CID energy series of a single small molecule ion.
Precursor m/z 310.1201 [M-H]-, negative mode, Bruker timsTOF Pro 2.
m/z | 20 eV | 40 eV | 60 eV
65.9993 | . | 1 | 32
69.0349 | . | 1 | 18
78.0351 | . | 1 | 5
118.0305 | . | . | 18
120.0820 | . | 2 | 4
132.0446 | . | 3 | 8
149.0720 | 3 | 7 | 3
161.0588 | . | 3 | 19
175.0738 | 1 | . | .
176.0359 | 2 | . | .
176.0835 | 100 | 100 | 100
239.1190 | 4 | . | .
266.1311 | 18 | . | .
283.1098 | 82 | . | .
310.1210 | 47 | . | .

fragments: 283.1098 C16H15N2O3-; 266.1311 C16H16N3O-; 176.0835 C9H10N3O-
formula: C17H17N3O3
smiles: CCc1nn(Cc2cccc(C(=O)O)c2)c(=O)c(C#N)c1CC
name: 3-[(5-cyano-3,4-diethyl-6-oxo-1,6-dihydropyridazin-1-yl)methyl]benzoic acid
